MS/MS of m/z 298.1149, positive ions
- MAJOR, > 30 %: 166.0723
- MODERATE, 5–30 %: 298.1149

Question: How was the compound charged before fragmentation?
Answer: [M+H]+
Question: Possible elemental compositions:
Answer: C10H21FN3O2PS (0.0 ppm), C7H11F4N9 (+0.9 ppm), C11H15N5O5 (+1.0 ppm), C8H16FN5O6 (-2.8 ppm); 15 CHNOPSFCl formulas within 5 ppm
Question: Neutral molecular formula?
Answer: C11H15N5O5
Question: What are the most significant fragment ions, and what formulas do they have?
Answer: 166.0723 C6H8N5O+
Question: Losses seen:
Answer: C5H8O4 (an anhydropentose) to 166.0723
Question: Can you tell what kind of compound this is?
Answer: Nucleosides, nucleotides, and analogues / Purine nucleosides
Question: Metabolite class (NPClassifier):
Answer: Carbohydrates / Nucleosides
Question: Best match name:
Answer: Spongosine
Question: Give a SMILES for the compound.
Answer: COc1nc(N)c2ncn(C3OC(CO)C(O)C3O)c2n1
Question: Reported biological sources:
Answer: Vibrio harveyi
Question: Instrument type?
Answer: Orbitrap ID-X
Question: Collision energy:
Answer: 20% (normalized)
